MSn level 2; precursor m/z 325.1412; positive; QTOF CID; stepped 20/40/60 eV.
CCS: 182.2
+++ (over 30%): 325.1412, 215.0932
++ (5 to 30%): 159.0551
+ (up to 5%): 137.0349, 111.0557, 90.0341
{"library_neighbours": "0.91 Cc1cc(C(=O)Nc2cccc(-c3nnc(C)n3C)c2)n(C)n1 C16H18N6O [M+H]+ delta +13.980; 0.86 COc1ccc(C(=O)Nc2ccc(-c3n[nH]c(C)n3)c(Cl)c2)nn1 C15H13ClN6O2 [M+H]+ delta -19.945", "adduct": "[M+H]+", "formula": "C16H16N6O2", "rdbe": "12", "smiles": "COc1ccc(C(=O)Nc2cccc(-c3nnc(C)n3C)c2)nn1"}
